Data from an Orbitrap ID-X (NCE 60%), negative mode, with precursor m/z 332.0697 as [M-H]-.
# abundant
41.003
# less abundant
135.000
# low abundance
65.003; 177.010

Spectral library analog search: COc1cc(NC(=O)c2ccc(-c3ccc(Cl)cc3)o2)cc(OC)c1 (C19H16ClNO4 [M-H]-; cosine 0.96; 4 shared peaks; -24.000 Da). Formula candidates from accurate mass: C17H16ClNO4 (+0.6 ppm), C18H11F4NO (-2.1 ppm), C13H17FNO6P (-2.3 ppm), C9H14F3N3O7 (-4.2 ppm); 36 CHNOPSFCl formulas within 5 ppm. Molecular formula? C17H16ClNO4. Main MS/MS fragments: 177.010 C10H6ClO-; 41.003 C2HO-. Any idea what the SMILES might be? O=C(O)C1CCCN(C(=O)c2ccc(-c3ccccc3Cl)o2)C1.
